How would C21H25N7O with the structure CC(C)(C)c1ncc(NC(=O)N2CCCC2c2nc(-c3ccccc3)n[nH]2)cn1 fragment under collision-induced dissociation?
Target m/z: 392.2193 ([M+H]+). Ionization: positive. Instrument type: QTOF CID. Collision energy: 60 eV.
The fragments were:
# > 30 %
146.0718,163.0743,178.0978
# 5–30 %
70.0656,104.0500,119.0606,122.0358,135.0431,137.0713,148.0510,162.0664,198.1030
# ≤ 5 %
95.0249,95.0611,151.0870,196.0870
